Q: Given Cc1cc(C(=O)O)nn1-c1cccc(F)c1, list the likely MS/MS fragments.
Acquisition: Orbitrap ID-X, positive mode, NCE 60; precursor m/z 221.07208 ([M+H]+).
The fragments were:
intense (30-100%):
160.04314 [C9H5FN2+]
moderate (5-30%):
107.02914,113.03970,123.03527,128.04948,133.03229,134.04007,148.05574,173.05121 [C10H6FN2+],221.07231 [C11H10FN2O2+]
faint (0-5%):
121.04482,129.04469,135.04791,146.04007 [C9H5FN+],174.05893 [C10H7FN2+],203.06161 [C11H8FN2O+]
